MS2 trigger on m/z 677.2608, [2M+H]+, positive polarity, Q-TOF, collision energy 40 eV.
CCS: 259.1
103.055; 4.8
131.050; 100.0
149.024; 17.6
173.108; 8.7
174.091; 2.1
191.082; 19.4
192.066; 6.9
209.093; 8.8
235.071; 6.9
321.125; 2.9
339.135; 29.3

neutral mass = 338.1267
formula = C19H18N2O4
fragments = 339.135 C19H19N2O4+, 235.071 C11H11N2O4+, 209.093 C10H13N2O3+, 192.066 C10H10NO3+, 191.082 C10H11N2O2+, 173.108 C11H13N2+, 149.024 C8H5O3+, 131.050 C9H7O+
rdbe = 12
smiles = O=C1CC(c2ccccc2)N(C(=O)c2ccc(C(=O)O)cc2)CCN1
name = 4-(5-oxo-7-phenyl-1,4-diazepane-1-carbonyl)benzoic acid
